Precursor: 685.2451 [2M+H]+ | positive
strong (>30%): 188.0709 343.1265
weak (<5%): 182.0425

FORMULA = C16H17F3N2O3
GROUPS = amide; alcohol; benzene ring; pyrrolidine; trifluoromethyl
SMILES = O=C(Nc1cccc(C(=O)N2CCC(O)(C(F)(F)F)C2)c1)C1CC1
INSTRUMENT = Bruker timsTOF Pro 2
COLLISION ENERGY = 20/40/60 eV combined
CCS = 242.8
